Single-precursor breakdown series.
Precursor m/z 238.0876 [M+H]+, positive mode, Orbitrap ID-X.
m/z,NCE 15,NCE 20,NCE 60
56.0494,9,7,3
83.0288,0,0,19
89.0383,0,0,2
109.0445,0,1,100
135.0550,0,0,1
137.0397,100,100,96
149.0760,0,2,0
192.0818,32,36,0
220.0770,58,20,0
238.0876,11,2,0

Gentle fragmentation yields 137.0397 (C8H6FO+) as the main ion, while stronger fragmentation makes 109.0445 (C7H6F+) the main ion.
fragments	220.0770 C12H11FNO2+; 192.0818 C11H11FNO+; 137.0397 C8H6FO+; 109.0445 C7H6F+
formula	C12H12FNO3
smiles	C(=O)(NC1(C(=O)O)CC1)c1cc(C)ccc1F
